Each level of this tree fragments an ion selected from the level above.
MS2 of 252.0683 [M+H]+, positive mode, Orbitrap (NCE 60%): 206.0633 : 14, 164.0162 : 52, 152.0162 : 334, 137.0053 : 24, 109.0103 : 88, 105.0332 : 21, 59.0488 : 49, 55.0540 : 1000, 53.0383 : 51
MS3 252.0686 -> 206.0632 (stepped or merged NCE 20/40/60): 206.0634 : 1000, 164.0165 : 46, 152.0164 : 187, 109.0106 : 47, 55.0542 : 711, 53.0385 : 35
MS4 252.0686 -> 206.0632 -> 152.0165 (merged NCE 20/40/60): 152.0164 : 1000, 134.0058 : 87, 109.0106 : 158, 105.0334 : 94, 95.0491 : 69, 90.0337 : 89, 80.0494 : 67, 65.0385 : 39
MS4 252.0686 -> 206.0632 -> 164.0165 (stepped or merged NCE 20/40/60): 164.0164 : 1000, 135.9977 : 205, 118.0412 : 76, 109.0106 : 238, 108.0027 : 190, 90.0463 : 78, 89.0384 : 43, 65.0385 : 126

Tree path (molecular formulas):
C12H14NO3S+ -(CH2O2)-> C11H12NOS+ -(C4H6)-> C7H6NOS+
C12H14NO3S+ -(CH2O2)-> C11H12NOS+ -(C3H6)-> C8H6NOS+
Composition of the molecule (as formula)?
C12H13NO3S
Deduced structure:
CC(C)C(C(=O)O)n1sc2ccccc2c1=O
